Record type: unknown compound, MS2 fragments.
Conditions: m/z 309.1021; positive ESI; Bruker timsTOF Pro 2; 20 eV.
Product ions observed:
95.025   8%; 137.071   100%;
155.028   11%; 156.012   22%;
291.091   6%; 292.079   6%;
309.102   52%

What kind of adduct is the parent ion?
[M+H]+
Assigned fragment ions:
156.012 C6H6NO2S+; 155.028 C6H7N2OS+; 137.071 C7H9N2O+
Formula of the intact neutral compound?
C13H16N4O3S
Hydrogen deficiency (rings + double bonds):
8
Detected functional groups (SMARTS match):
carboxylic acid, amide, pyrazole, thiazole
Candidate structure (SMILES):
Cc1nc(CNC(=O)c2ccn(C(C)C)n2)sc1C(=O)O
